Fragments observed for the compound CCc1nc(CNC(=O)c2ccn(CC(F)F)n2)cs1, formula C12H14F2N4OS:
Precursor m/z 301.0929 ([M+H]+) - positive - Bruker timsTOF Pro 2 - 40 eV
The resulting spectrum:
dominant [30-100%]: m/z 126.0381, 159.0372
intermediate [5-30%]: m/z 70.9961
Collision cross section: 167.5
